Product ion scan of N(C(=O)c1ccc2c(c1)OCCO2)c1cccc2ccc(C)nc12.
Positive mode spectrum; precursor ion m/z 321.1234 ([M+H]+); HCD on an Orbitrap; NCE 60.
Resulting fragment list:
m/z | Int.
79.0539 | 4
107.0125 | 11
153.0544 | 7
163.0388 | 100
